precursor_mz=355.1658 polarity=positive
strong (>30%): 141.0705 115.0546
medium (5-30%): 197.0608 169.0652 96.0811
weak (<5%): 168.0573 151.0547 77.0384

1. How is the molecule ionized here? [M+H]+
2. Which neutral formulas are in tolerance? C20H22N2O4 (+1.6 ppm), C14H24F2N2O6 (-4.9 ppm), C25H22O2 (-9.8 ppm); 66 CHNOPSFCl formulas within 10 ppm
3. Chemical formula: C20H22N2O4
4. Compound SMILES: NC(=O)CC1(O)CCCN(C(=O)c2cccc(Oc3ccccc3)c2)C1
5. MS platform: Bruker timsTOF Pro 2
6. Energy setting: 60 eV
7. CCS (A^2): 187.8
